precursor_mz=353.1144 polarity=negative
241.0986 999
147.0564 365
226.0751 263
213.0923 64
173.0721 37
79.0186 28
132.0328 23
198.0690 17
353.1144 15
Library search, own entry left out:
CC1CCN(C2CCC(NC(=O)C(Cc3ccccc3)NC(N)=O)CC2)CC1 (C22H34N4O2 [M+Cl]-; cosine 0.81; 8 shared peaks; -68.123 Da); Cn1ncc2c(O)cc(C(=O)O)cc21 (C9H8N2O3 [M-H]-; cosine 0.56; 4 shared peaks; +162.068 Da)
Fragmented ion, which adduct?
[M-H]-
Which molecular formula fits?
C19H18N2O5
Output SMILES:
COc1ccc(C2=NN(C(=O)C3CC3C(=O)O)C(c3ccco3)C2)cc1
Instrument:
Orbitrap ID-X
Which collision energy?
NCE 20
